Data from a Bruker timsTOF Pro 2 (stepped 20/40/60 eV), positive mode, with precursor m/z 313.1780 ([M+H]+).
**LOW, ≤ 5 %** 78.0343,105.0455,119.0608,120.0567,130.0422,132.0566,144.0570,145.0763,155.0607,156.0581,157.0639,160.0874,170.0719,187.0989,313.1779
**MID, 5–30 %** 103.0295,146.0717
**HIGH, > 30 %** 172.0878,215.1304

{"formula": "C16H20N6O", "fragments": "215.1304 C12H15N4+; 172.0878 C10H10N3+; 146.0717 C8H8N3+; 130.0422 C7H4N3+; 103.0295 C6H3N2+", "name": "2-{4-[(5-ethyl-1,3,4-oxadiazol-2-yl)methyl]-1,4-diazepan-1-yl}pyridine-3-carbonitrile", "smiles": "CCc1nnc(CN2CCCN(c3ncccc3C#N)CC2)o1"}
